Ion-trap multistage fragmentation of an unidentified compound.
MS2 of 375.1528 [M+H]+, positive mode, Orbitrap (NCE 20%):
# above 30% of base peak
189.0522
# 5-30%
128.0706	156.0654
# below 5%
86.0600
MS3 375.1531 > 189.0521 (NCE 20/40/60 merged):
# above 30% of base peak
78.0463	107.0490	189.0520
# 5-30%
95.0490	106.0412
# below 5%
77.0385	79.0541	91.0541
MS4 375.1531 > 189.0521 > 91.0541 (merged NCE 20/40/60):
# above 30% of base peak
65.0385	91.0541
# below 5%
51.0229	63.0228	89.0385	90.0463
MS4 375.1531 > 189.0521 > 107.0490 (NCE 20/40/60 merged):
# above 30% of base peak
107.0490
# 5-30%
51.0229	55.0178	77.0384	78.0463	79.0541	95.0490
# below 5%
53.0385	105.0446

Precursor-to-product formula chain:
C17H22F3N2O4+ -(C8H14N2O3)-> C9H8F3O+ -(C2HF3O)-> C7H7+
C17H22F3N2O4+ -(C8H14N2O3)-> C9H8F3O+ -(C2HF3)-> C7H7O+
1. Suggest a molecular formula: C17H21F3N2O4
2. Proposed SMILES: CC(=O)N1CC(O)CC1C(=O)N(C)Cc1ccc(OCC(F)(F)F)cc1
